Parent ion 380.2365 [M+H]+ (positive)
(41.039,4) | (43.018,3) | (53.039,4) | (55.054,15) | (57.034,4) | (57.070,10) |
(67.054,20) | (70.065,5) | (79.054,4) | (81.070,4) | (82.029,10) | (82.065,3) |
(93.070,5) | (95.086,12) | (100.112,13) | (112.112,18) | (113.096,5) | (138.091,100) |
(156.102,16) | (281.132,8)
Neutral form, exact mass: 379.2293
Candidate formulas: C20H33N3O2S (-0.3 ppm), C17H31F2N3O4 (+2.5 ppm), C13H30FN9OS (+3.7 ppm), C15H28F3N7O (-4.0 ppm), C17H31F6NO (-4.6 ppm); 17 CHNOPSFCl formulas within 5 ppm
Formula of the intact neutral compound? C20H33N3O2S
Which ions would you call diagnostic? 57.070 = butyl cation
Predicted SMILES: C(=O)(NCC(c1cccs1)N1CCC(C)CC1)N1CCC(O)C(C)(C)C1
Instrument: Orbitrap ID-X, MSn scans merged into one pseudo-MS2
Energy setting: merged NCE 20/30/40/60
